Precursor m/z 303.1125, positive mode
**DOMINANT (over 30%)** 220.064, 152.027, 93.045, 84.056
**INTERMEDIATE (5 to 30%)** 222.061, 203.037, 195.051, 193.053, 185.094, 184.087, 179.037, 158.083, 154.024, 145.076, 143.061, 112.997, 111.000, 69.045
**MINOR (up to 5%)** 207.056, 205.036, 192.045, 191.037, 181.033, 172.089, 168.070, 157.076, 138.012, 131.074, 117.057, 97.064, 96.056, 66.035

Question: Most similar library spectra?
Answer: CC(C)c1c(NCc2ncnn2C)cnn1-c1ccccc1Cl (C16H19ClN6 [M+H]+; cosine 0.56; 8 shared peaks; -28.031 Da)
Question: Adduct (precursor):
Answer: [M+H]+
Question: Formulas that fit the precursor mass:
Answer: C11H15F5N2O2 (-0.5 ppm), C14H15ClN6 (+1.8 ppm), C14H17F3N2S (-4.1 ppm), C11H15FN4O5 (+8.5 ppm); 50 CHNOPSFCl formulas within 10 ppm
Question: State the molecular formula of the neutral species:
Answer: C14H15ClN6
Question: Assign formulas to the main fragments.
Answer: 220.064 C11H11ClN3+, 193.053 C10H10ClN2+, 111.000 C6H4Cl+, 93.045 C5H5N2+, 84.056 C3H6N3+
Question: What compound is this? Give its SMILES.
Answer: Cc1c(NCc2ncnn2C)cnn1-c1cccc(Cl)c1
Question: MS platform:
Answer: Bruker timsTOF Pro 2
Question: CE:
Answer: 40 eV
Question: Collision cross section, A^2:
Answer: 174.3
